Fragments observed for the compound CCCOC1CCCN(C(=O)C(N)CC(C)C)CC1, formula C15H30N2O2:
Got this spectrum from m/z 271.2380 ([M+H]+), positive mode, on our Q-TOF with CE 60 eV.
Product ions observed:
+++, over 30%: 86.0974 [C5H12N+],98.0975 [C6H12N+] | ++, 5 to 30%: 79.0548 [C6H7+],81.0711 [C6H9+] | +, up to 5%: 77.0396 [C6H5+]
